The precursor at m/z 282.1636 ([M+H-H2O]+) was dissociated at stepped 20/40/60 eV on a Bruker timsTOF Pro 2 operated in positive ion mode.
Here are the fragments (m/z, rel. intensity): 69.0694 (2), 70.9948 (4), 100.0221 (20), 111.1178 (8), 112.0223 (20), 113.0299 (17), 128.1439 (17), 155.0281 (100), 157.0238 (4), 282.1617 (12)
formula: C14H25N3O2S
groups: alcohol; urea; thiazole
smiles: C(C)(C)C(O)C(C)(C)CNC(=O)NCc1cnc(C)s1
